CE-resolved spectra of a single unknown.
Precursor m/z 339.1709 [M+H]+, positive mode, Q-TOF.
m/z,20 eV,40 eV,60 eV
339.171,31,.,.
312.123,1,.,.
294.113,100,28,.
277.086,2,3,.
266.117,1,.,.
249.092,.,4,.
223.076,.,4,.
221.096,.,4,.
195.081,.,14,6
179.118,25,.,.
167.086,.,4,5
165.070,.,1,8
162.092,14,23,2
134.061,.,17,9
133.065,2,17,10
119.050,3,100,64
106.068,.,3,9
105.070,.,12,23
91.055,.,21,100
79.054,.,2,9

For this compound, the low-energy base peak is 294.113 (C18H16NO3+) and the high-energy base peak is 91.055 (C7H7+).
FORMULA	C20H22N2O3
SMILES	CCNC(=O)c1cccc(CNC(=O)C2COc3ccccc3C2)c1
